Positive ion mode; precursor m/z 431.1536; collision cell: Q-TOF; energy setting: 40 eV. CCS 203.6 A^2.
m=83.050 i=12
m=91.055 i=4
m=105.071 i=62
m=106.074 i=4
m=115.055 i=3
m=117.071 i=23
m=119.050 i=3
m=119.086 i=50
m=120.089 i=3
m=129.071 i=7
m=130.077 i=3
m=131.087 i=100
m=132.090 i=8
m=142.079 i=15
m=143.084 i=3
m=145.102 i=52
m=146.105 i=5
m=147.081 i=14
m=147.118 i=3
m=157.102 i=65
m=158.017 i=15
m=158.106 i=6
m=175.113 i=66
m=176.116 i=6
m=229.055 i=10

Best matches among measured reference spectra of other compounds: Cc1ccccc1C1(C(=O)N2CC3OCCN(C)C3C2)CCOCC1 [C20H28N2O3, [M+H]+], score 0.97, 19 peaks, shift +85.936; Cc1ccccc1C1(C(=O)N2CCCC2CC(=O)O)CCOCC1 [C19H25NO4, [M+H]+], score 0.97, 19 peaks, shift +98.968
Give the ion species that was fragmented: [M+H]+
Possible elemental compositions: C24H22N4O2S (-0.1 ppm), C23H24ClFN2O3 (+0.9 ppm), C17H27F4N2O2PS (-0.9 ppm), C21H24Cl2N6 (+5.5 ppm); 219 CHNOPSFCl formulas within 10 ppm
Q: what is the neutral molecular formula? C23H24ClFN2O3
Peak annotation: 229.055 C10H11ClFN2O+, 158.017 C7H6ClFN+, 83.050 C5H7O+
Identify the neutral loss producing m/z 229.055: C13H14O2
Functional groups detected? amide, lactam, benzene ring, aryl fluoride, aryl chloride
Predicted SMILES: Fc1cc(N2CCC(NC(=O)C3(c4ccccc4C)CCOCC3)C2=O)ccc1Cl
Known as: N-[1-(4-chloro-3-fluorophenyl)-2-oxopyrrolidin-3-yl]-4-(2-methylphenyl)oxane-4-carboxamide
